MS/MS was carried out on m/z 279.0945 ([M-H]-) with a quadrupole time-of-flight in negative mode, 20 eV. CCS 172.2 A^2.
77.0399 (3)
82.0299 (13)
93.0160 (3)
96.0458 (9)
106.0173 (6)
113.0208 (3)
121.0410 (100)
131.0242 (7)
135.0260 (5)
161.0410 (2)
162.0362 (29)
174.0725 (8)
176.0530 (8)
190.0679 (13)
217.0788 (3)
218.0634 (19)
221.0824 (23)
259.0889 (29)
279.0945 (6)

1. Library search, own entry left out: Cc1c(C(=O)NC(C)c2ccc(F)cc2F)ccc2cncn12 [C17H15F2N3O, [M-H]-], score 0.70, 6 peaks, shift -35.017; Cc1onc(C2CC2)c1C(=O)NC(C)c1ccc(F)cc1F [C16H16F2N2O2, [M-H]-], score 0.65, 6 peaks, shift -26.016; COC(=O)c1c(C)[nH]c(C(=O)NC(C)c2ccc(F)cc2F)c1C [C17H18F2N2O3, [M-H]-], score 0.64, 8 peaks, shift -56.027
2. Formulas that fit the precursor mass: C14H14F2N2O2 (-2.0 ppm), C9H20N4O2S2 (-3.5 ppm), C9H12N8O3 (-5.2 ppm), C12H19F2O3P (-7.9 ppm), C6H15F3N4O5 (+8.3 ppm); 31 CHNOPSFCl formulas within 10 ppm
3. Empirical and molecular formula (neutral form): C14H14F2N2O2
4. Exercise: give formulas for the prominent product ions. 259.0889 C14H12FN2O2-, 162.0362 C9H5FNO-, 131.0242 C7H3N2O-, 121.0410 C6H5N2O-, 113.0208 C6H3F2-, 106.0173 C5H2N2O-, 96.0458 C5H6NO-, 82.0299 C4H4NO-
5. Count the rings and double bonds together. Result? 8
6. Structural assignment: Cc1noc(C)c1C(=O)NC(C)c1ccc(F)cc1F
